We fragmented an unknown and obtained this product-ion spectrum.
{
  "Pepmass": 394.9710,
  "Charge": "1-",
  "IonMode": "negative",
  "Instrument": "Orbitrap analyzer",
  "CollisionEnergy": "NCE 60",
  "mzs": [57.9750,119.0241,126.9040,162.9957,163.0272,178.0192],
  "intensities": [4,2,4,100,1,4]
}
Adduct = [M-H]-
Neutral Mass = 395.9793
Precursor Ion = C15H12IN2OS-
Fragments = 178.0192 C8H6N2OS-, 162.9957 C7H3N2OS-, 126.9040 I-
Diagnostic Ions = 126.9040 = iodide
Formula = C15H13IN2OS
Groups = methoxy; thioether; benzene ring; imidazole
Name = 2-{[(3-IODOPHENYL)METHYL]SULFANYL}-5-METHOXY-1H-1,3-BENZODIAZOLE
Smiles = c1ccc(CSc2nc3ccc(OC)cc3[nH]2)cc1I
